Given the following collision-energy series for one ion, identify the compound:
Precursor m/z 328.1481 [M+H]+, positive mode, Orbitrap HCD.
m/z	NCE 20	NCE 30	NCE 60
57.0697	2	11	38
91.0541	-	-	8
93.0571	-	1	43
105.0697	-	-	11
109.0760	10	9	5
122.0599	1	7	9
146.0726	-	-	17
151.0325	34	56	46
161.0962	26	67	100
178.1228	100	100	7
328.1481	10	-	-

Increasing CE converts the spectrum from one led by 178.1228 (C11H16NO+) to one led by 161.0962 (C11H13O+).
Chemical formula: C18H21N3OS
Best-matching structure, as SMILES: CC(C)(C)c1ccc(C(=O)NC(=S)Nc2ccc(N)cc2)cc1
What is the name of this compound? Tenovin-3
